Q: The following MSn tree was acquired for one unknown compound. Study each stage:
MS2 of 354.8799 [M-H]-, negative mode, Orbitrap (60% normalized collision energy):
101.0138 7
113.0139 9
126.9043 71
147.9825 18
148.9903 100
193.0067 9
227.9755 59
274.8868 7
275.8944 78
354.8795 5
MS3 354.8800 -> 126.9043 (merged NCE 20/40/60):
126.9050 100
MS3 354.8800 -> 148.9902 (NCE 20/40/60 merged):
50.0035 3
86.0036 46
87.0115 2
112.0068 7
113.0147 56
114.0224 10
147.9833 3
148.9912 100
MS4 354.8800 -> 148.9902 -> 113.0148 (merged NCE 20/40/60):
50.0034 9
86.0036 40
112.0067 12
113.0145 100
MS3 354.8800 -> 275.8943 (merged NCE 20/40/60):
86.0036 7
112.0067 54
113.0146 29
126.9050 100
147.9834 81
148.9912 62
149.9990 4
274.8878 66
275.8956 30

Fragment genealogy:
C8H5ClIN2O2S- -(C8H5ClN2O2S)-> I-
C8H5ClIN2O2S- -(CH3IO2S)-> C7H2ClN2- -(ClH)-> C7HN2-
C8H5ClIN2O2S- -(CH3O2S)-> C7H2ClIN2-
Question: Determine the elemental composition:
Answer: C8H6ClIN2O2S
Question: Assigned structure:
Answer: n1c(S(C)(=O)=O)[nH]c2cc(Cl)c(I)cc12
